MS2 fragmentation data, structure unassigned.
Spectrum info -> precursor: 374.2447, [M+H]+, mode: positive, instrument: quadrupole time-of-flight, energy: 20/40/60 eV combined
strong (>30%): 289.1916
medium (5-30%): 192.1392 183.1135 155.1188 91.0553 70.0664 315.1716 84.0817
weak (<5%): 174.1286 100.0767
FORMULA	C21H31N3O3
SMILES	CC(C)NC(=O)N1CCCC1C(=O)N1CCC(OCc2ccccc2)CC1
NAME	(2S)-2-[4-(benzyloxy)piperidine-1-carbonyl]-N-(propan-2-yl)pyrrolidine-1-carboxamide
